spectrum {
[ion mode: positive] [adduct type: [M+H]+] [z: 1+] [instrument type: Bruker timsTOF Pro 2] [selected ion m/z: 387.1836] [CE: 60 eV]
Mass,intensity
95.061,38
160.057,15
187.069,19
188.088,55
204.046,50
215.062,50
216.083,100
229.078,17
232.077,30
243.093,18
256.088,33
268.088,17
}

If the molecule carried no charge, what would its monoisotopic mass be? 386.1754
Assign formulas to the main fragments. 256.088 C14H11FN3O+, 216.083 C13H11FNO+, 215.062 C12H8FN2O+, 204.046 C11H7FNO2+, 188.088 C12H11FN+
What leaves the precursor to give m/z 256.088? C6H13NO2
Formula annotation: C20H23FN4O3
Degrees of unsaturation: 11
Inferred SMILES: CCN1C(=O)COC(C(=O)N2CCCc3c(F)cccc32)C1c1cnn(C)c1
